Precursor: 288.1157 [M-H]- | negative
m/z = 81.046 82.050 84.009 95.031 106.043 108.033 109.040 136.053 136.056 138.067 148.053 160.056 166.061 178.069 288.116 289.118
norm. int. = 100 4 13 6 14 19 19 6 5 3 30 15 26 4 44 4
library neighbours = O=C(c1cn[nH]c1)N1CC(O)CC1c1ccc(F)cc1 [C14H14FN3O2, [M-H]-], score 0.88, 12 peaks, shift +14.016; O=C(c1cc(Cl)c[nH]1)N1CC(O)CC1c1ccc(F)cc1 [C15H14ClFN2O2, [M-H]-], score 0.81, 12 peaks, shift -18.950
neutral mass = 289.1227
formula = C15H16FN3O2
smiles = Cc1[nH]ncc1C(=O)N1CC(O)CC1c1ccc(F)cc1
instrument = Bruker timsTOF Pro 2
collision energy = 40 eV
ccs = 171.3
